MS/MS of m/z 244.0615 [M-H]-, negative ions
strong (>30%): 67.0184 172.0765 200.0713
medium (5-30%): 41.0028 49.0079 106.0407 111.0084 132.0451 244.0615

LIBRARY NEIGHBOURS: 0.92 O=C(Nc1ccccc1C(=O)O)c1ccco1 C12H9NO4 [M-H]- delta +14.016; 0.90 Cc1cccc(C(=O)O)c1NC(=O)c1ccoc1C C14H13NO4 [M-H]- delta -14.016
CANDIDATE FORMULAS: C13H11NO4 (-0.1 ppm), C11H13F2NOS (+0.8 ppm), C8H12ClN5O2 (+3.4 ppm), C6H17ClN3O3P (-3.4 ppm), C7H17Cl2N3O2 (-4.1 ppm); 9 CHNOPSFCl formulas within 5 ppm
FORMULA: C13H11NO4
FRAGMENTS: 200.0713 C12H10NO2-; 172.0765 C11H10NO-; 67.0184 C4H3O-
SMILES: Cc1cccc(C(=O)O)c1NC(=O)c1ccco1
INSTRUMENT: Orbitrap ID-X
COLLISION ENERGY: NCE 30
